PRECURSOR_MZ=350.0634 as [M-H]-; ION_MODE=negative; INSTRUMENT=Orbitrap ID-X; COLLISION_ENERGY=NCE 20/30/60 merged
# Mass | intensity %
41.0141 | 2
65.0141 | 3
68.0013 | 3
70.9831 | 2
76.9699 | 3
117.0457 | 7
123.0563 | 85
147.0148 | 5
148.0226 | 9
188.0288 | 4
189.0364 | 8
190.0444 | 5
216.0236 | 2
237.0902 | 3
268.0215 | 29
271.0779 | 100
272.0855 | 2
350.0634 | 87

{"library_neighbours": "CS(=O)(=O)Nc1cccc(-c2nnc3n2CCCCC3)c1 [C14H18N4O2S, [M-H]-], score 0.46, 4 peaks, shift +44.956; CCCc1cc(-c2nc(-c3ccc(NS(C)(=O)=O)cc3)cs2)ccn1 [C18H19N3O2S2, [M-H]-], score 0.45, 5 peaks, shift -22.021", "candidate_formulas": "C10H18ClN7OS2 (+1.1 ppm), C15H17N3O3S2 (-1.3 ppm), C8H20ClFN5O3PS (+2.8 ppm); 53 CHNOPSFCl formulas within 5 ppm", "formula": "C15H17N3O3S2", "smiles": "C=CCCC(=O)Nc1nc(-c2ccc(NS(C)(=O)=O)cc2)cs1"}
